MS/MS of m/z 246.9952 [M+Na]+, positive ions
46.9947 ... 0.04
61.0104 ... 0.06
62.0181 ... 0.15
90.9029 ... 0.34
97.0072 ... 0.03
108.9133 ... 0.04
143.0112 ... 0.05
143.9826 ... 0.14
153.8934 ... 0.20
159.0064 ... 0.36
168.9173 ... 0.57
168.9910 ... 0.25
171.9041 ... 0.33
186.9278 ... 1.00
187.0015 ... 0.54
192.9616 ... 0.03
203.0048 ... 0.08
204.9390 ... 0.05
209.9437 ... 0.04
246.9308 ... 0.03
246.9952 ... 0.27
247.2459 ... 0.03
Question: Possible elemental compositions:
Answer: C9H2F6 (-0.4 ppm), C11H9ClOS (-1.3 ppm), C5H8ClF3O4 (-1.5 ppm), C9H5FN2O2S (+1.8 ppm), C7H7F2O4P (+4.4 ppm); 10 CHNOPSFCl formulas within 5 ppm
Question: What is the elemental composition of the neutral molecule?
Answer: C9H5FN2O2S
Question: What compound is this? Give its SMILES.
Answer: O=C(O)c1csc(-c2ncccc2F)n1
Question: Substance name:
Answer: 2-(3-fluoropyridin-2-yl)-1,3-thiazole-4-carboxylic acid
Question: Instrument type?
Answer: Orbitrap ID-X
Question: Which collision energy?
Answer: stepped or merged NCE 20/30/60
